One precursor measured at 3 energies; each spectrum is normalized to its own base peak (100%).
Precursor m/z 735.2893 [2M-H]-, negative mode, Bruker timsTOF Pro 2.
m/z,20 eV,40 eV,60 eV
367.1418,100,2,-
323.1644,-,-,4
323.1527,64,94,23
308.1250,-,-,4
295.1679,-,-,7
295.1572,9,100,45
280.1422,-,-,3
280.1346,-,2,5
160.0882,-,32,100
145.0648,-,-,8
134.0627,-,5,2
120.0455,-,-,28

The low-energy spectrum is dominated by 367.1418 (C19H19N4O4-), the high-energy spectrum by 160.0882 (C9H10N3-).
What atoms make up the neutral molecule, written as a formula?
C19H20N4O4
Which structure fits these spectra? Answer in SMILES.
COc1ccc(C(NC(=O)c2cc(C)nc3c2c(C)nn3C)C(=O)O)cc1
